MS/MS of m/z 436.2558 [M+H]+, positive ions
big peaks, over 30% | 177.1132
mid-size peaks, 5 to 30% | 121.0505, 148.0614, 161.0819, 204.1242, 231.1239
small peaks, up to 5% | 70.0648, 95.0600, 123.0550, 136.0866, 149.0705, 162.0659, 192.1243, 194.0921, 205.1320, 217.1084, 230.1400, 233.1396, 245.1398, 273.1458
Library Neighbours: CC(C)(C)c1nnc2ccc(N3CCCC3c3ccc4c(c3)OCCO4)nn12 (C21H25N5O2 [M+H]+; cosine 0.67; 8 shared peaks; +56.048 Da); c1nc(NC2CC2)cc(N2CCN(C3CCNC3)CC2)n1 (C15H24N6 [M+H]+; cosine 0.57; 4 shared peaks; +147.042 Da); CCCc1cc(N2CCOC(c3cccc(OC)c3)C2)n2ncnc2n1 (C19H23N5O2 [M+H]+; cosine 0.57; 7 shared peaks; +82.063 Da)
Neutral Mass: 435.2495
Formula: C22H29N9O
Precursor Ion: C22H30N9O+
Groups: amide, pyrrolidine
Smiles: CN(C(=O)c1ccc(N2CCCC2)nn1)C1CN(c2ccc3nnc(C(C)(C)C)n3n2)C1
Instrument: Orbitrap ID-X
Collision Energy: 60% (normalized)
